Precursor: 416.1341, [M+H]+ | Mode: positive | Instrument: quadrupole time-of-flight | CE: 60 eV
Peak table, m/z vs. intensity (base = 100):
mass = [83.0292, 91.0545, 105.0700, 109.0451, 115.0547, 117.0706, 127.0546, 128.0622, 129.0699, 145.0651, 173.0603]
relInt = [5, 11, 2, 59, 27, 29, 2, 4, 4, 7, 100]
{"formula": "C22H22FNO4S", "smiles": "Cc1ccc2oc(C(=O)N(Cc3cccc(F)c3)C3CCS(=O)(=O)C3)c(C)c2c1"}
